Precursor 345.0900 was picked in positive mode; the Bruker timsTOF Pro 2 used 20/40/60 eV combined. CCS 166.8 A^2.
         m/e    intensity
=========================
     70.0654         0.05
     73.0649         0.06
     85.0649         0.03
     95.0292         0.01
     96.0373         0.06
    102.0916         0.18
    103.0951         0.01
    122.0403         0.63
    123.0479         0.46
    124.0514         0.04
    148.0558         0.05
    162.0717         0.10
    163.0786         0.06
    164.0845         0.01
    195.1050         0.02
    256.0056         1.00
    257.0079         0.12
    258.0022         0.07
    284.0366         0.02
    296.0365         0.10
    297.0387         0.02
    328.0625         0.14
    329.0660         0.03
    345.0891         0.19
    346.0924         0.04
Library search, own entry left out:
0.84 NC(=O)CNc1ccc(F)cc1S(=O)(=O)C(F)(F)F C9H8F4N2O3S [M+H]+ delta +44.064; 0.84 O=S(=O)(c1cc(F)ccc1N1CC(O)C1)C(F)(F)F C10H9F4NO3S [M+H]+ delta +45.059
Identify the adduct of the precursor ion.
[M+H]+
Exact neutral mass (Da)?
344.0818
Top-ranked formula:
C12H16F4N2O3S
Fragment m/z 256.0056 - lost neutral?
C4H11NO
Unsaturation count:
4
Can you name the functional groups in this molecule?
sulfone; methoxy; primary amine; aniline nitrogen; benzene ring; trifluoromethyl; aryl fluoride
Candidate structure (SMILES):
COCC(C)(N)CNc1ccc(F)cc1S(=O)(=O)C(F)(F)F
